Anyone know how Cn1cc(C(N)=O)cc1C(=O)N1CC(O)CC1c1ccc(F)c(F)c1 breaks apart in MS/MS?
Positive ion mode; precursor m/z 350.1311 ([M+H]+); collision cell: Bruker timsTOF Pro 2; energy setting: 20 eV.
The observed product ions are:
Peak m/z	Rel. Int.	label
82.066	75	C5H8N+
86.024	118	C3H4NO2+
108.045	147
125.071	458	C6H9N2O+
141.051	53	C8H7F2+
151.051	317	C7H7N2O2+
165.051	136	C10H7F2+
182.077	23	C10H10F2N+
226.067	79	C11H10F2NO2+
307.126	255	C16H17F2N2O2+
333.106	34	C17H15F2N2O3+
350.132	1000	C17H18F2N3O3+
CCS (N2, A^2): 179.2
